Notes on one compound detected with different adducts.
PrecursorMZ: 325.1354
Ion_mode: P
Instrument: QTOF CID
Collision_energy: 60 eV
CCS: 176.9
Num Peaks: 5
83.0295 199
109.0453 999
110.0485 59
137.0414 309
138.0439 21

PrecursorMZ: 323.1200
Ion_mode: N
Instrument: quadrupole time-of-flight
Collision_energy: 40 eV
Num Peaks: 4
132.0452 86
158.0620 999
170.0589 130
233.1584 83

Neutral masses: 324.1281 from 325.1354 as [M+H]+; 324.1273 from 323.1200 as [M-H]-.
{"formula": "C19H17FN2O2", "fragments": "from the [M+H]+ precursor, 137.0414 C8H6FO+, 109.0453 C7H6F+", "smiles": "O=C(c1ccc(CF)cc1)N1CCC2(C1)C(=O)Nc1ccccc12"}
